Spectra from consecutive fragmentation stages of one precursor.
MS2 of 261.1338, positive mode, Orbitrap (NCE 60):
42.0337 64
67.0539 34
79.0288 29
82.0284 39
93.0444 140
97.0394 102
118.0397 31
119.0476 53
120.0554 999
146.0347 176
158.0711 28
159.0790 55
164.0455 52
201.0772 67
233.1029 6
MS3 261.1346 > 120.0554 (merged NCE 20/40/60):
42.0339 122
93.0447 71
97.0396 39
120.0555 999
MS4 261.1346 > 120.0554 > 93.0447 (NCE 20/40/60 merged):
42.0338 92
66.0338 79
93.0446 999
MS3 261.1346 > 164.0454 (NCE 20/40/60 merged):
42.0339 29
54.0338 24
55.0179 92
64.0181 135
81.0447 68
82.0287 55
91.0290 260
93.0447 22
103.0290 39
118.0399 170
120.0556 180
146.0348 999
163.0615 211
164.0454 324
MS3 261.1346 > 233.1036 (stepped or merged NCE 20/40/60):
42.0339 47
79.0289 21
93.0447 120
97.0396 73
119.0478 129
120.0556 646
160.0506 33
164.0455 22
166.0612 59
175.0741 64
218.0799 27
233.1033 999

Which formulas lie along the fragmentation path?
C13H17N4O2+ -(C7H11NO2)-> C6H6N3+ -(CHN)-> C5H5N2+
C13H17N4O2+ -(C2H4)-> C11H13N4O2+
Identify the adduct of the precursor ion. [M+H]+. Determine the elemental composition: C13H16N4O2. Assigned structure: COC1(CNC(=O)c2cnc3cccnn23)CCC1.
